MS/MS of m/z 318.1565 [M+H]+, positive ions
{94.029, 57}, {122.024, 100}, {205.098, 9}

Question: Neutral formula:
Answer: C15H19N5O3
Question: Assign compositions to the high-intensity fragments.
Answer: 205.098 C11H13N2O2+; 122.024 C6H4NO2+; 94.029 C5H4NO+
Question: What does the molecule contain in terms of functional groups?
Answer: amide; pyridine; piperidine
Question: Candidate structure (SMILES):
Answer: n1c(N(C)C)noc1C1CCCN(C(=O)c2cncc(O)c2)C1
Question: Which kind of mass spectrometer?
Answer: Bruker timsTOF Pro 2
Question: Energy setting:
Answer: 40 eV
Question: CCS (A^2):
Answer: 173.0
